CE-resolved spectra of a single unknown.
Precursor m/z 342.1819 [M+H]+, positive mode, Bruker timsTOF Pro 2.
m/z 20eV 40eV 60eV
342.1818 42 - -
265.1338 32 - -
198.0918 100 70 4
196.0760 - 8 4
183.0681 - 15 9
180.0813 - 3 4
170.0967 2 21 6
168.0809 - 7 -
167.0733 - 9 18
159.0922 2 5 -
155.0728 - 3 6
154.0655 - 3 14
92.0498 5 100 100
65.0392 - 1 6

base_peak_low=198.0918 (C13H12NO+); base_peak_high=92.0498 (C6H6N+)
{"fragments": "265.1338 C17H17N2O+, 198.0918 C13H12NO+, 183.0681 C12H9NO+, 170.0967 C12H12N+, 167.0733 C12H9N+, 154.0655 C11H8N+, 92.0498 C6H6N+", "formula": "C19H23N3O3", "smiles": "COC1CC(C(N)=O)N(Cc2ccccc2OCc2cccnc2)C1"}
